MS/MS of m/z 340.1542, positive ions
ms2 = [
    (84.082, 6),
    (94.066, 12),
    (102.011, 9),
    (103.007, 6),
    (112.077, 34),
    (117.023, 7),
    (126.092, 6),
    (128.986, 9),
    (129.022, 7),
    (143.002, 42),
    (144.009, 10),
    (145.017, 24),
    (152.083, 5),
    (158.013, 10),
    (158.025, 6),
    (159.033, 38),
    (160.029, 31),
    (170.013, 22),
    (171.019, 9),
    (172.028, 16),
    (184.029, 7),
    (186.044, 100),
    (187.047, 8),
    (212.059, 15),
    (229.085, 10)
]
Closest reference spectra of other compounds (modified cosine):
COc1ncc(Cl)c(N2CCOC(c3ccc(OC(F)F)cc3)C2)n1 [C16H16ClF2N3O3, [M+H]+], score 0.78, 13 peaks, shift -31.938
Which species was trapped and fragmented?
[M+H]+
Mass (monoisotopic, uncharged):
339.1462
Which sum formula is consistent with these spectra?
C15H22ClN5O2
What's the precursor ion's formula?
C15H23ClN5O2+
Propose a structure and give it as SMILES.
C1CN(C2CCNC(=O)CC2)CCN1c1nc(OC)ncc1Cl
MS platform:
Bruker timsTOF Pro 2
Energy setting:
60 eV
CCS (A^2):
169.5
